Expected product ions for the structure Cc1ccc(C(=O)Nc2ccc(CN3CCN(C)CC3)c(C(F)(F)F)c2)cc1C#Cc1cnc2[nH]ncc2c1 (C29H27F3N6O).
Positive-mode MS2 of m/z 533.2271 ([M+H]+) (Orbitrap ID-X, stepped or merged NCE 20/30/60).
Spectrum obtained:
| m/z | rel. int. | ion |
|---|---|---|
| 58.065 | 3 | C3H8N+ |
| 99.091 | 5 | C5H11N2+ |
| 101.107 | 51 | C5H13N2+ |
| 177.070 | 3 |  |
| 178.065 | 3 |  |
| 203.073 | 3 |  |
| 204.081 | 10 |  |
| 205.076 | 7 |  |
| 231.080 | 7 |  |
| 232.087 | 12 | C15H10N3+ |
| 250.098 | 4 |  |
| 260.082 | 100 | C16H10N3O+ |
| 433.128 | 3 | C24H16F3N4O+ |
| 533.228 | 5 | C29H28F3N6O+ |
